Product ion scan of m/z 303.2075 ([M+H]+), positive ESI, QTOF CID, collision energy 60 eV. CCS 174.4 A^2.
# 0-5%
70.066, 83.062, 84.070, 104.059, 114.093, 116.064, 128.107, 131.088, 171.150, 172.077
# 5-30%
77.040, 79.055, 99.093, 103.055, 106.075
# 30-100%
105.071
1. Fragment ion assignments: 105.071 C8H9+; 103.055 C8H7+; 99.093 C5H11N2+; 79.055 C6H7+; 77.040 C6H5+
2. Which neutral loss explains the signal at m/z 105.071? C10H18N2O2
3. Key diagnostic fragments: 77.040 = phenyl
4. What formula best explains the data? C18H26N2O2
5. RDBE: 7
6. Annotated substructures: amide; tertiary amine; benzene ring; piperazine
7. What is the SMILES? Cc1ccc(CC(=O)N2CCN(CC3(C)COC3)CC2)cc1
